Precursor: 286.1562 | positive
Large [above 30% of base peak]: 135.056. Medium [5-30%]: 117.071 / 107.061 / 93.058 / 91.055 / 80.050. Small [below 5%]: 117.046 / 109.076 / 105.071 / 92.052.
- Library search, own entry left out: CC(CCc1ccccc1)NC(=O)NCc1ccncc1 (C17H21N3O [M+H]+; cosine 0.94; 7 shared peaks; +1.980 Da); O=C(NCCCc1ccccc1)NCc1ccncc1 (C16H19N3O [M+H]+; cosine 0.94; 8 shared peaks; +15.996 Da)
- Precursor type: [M+H]+
- Formula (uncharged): C16H19N3O2
- 2D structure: c1cccc(CC(CO)NC(=O)NCc2ccncc2)c1
- Instrument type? Bruker timsTOF Pro 2
- Collision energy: 40 eV
